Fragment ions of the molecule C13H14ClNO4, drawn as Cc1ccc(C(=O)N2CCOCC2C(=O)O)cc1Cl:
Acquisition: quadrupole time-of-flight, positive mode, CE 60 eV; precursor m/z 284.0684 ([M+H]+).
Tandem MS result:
strong (>30%): 89.039 [C7H5+] 125.016 [C7H6Cl+]
medium (5-30%): 90.047 [C7H6+] 99.000 153.011 [C8H6ClO+]
weak (<5%): 153.022 [C10H3NO+]
Ion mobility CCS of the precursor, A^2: 162.1
